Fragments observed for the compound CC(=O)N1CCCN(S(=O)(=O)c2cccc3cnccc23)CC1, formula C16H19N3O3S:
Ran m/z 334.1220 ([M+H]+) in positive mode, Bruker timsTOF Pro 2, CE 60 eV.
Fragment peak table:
> 156.0559 2
> 146.0606 19
> 145.0525 2
> 144.0453 2
> 129.0577 100 <C9H7N+>
> 128.0499 41 <C9H6N+>
> 118.0656 5
> 117.0578 3
> 103.0543 4
> 102.0466 9
> 101.0390 5
> 99.0925 25 <C5H11N2+>
> 85.0767 3 <C4H9N2+>
> 82.0655 2 <C5H8N+>
> 77.0390 2 <C6H5+>
Ion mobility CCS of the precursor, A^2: 166.7
